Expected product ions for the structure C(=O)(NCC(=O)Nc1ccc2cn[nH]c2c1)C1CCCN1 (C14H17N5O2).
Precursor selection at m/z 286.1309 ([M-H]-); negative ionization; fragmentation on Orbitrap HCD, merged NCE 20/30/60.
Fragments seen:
286.1304 100
132.0561 79
153.0663 60
122.0606 33
189.0775 18
91.0296 7
125.0715 5
104.0500 4
